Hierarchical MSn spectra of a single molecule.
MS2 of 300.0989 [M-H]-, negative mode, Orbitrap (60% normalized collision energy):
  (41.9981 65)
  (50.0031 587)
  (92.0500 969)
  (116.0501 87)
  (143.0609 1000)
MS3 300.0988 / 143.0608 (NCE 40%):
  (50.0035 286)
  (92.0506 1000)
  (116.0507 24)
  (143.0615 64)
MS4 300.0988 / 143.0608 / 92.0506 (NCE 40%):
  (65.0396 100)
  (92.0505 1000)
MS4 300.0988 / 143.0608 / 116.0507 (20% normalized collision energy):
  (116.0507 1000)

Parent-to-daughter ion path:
C15H14N3O4-, minus C6H7NO4 gives C9H7N2-, minus C3HN gives C6H6N-
C15H14N3O4-, minus C6H7NO4 gives C9H7N2-, minus CHN gives C8H6N-
Empirical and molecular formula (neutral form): C15H15N3O4. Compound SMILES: O=C(NC1(C(=O)O)CCOC1)c1ccn(-c2ccccc2)n1.
